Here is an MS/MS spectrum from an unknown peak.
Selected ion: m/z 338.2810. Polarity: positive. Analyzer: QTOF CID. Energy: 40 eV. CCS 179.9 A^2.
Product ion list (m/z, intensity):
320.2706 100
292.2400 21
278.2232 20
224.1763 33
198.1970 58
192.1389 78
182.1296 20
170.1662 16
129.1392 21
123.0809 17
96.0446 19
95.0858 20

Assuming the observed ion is [M+H]+, M is 338.2810 - 1.0073 = 337.2737 Da.
8 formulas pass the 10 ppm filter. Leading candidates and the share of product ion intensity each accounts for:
C16H36FN3O3 -1.0 ppm, 34%
C19H35N3O2 +2.4 ppm, 100%
C12H32FN9O +6.9 ppm, 56%
C17H34F3N3 +9.6 ppm, 35%
C19H35N3O2 (+2.4 ppm, RDBE 4) gives the best fit to the product ions.
Breaking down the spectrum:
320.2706 C19H34N3O+, loss of water (H2O)
292.2400 C17H30N3O+, loss of C2H6O
278.2232 C16H28N3O+, loss of C3H8O
224.1763 C12H22N3O+, loss of C7H14O
198.1970 C11H24N3+, loss of C8H12O2
192.1389 C12H18NO+, loss of C7H18N2O
182.1296 C9H16N3O+, loss of C10H20O
129.1392 C7H17N2+, loss of C12H19NO2
95.0858 C7H11+, loss of C12H25N3O2
Matched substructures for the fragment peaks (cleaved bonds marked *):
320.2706 *C1(CC(=O)N2CCC(N3CCN(C(C)C)CC3)C2)CCCCC1
278.2232 *N1CCN(C2CCN(C(=O)CC3(*)CCCCC3)C2)CC1
224.1763 *C(=O)N1CCC(N2CCN(C(C)C)CC2)C1
198.1970 *N1CCC(N2CCN(C(C)C)CC2)C1
Here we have 2-(1-hydroxycyclohexyl)-1-{3-[4-(propan-2-yl)piperazin-1-yl]pyrrolidin-1-yl}ethan-1-one, C19H35N3O2, whose SMILES is CC(C)N1CCN(C2CCN(C(=O)CC3(O)CCCCC3)C2)CC1.
